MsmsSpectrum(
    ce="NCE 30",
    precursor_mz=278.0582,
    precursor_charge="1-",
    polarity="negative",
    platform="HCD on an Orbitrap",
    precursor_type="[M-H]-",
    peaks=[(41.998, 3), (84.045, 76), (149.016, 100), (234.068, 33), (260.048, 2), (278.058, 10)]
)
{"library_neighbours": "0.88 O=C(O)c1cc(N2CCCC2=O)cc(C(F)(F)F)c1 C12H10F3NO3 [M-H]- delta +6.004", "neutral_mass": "279.0662", "candidate_formulas": "C12H10FN3O4 (-0.2 ppm), C9H14ClF4NO2 (+2.0 ppm), C14H14ClNO3 (-2.7 ppm), C13H11F2N3S (+4.7 ppm), C13H6FN7 (-5.0 ppm); 18 CHNOPSFCl formulas within 5 ppm", "formula": "C14H14ClNO3", "precursor_ion": "C14H13ClNO3-", "fragments": "234.068 C13H13ClNO-, 149.016 C9H6Cl-, 84.045 C4H6NO-", "smiles": "O=C(O)C1CC1C(=O)NC1CCc2c(Cl)cccc21", "name": "2-[(4-chloro-2,3-dihydro-1H-inden-1-yl)carbamoyl]cyclopropane-1-carboxylic acid"}
